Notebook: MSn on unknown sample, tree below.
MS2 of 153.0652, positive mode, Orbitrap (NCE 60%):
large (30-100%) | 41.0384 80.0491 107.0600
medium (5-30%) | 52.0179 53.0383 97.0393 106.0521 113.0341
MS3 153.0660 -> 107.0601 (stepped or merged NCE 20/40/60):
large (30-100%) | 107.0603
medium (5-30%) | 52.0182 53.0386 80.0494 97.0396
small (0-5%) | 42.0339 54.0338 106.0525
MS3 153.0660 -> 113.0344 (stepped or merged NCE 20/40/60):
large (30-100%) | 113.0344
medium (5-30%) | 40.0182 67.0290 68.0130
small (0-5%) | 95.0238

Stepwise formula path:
C7H9N2O2+ -(CH2O2)-> C6H7N2+
C7H9N2O2+ -(C3H4)-> C4H5N2O2+
Question: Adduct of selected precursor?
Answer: [M+H]+
Question: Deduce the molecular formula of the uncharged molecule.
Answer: C7H8N2O2
Question: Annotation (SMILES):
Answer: C=CCn1ccnc1C(=O)O
